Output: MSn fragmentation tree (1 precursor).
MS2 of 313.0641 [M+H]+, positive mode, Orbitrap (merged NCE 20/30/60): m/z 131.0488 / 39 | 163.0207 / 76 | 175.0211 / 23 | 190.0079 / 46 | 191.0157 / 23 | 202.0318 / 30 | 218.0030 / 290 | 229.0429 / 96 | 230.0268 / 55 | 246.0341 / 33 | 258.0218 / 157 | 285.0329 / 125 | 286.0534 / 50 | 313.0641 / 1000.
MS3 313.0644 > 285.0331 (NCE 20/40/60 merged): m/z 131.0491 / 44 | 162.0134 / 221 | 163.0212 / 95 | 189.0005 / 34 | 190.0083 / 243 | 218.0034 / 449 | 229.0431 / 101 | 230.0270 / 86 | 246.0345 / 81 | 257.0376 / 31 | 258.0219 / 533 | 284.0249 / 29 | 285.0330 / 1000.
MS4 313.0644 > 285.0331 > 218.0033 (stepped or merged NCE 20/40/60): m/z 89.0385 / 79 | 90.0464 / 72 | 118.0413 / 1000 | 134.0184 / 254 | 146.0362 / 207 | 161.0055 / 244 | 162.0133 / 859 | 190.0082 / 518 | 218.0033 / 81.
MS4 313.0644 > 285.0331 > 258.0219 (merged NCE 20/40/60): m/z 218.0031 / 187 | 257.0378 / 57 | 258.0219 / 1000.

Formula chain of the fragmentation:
C16H13N2O3S+ -(C2H4)-> C14H9N2O3S+ -(CHN)-> C13H8NO3S+
Q: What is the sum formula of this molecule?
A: C16H12N2O3S
Q: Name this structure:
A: [4-(7-ethoxy-2-oxo-2H-chromen-3-yl)-1,3-thiazol-2-yl]acetonitrile
Q: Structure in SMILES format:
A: CCOc1ccc2cc(-c3csc(CC#N)n3)c(=O)oc2c1
